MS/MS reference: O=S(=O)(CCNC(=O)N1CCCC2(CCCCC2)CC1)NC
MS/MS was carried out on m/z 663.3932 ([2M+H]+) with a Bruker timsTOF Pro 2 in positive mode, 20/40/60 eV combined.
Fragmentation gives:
msms = [
    (177.126, 13),
    (194.155, 20),
    (220.109, 3),
    (242.149, 3),
    (332.200, 100)
]
